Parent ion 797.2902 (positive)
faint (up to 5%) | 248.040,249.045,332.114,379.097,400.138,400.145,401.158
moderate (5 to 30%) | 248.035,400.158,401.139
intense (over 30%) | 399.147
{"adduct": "[2M+H]+", "neutral_mass": "398.1413", "formula": "C20H22N4O3S", "instrument": "Bruker timsTOF Pro 2", "collision_energy": "40 eV", "ccs": "272.8"}
